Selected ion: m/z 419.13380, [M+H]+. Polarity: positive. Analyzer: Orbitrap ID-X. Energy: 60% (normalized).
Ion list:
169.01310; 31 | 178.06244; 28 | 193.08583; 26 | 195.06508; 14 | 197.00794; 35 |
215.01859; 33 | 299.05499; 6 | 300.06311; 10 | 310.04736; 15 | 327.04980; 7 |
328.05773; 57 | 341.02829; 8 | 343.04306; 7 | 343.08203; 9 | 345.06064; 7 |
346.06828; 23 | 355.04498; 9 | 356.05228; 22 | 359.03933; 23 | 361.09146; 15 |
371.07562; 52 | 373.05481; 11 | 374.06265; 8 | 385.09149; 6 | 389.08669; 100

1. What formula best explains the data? C21H22O9
2. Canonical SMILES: COc1cc(-c2cc(=O)c3c(O)c(OC)c(OC)c(OC)c3o2)cc(OC)c1OC
3. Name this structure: Gardenin A
